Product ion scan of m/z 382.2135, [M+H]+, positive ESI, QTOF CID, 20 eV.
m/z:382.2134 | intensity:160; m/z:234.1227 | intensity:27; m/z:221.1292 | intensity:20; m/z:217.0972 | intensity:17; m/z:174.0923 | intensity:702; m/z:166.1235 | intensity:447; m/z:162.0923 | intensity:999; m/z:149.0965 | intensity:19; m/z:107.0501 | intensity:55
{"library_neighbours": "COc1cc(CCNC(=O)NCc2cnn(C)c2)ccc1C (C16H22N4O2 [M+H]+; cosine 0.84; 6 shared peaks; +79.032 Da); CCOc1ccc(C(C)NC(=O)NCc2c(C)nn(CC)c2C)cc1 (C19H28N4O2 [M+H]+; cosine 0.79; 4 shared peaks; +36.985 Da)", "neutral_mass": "381.2052", "formula": "C22H27N3O3", "groups": "lactam, phenol, urea, benzene ring", "smiles": "CC(CCc1ccc(O)cc1)NC(=O)NCc1ccc(N2CCCC2=O)cc1"}
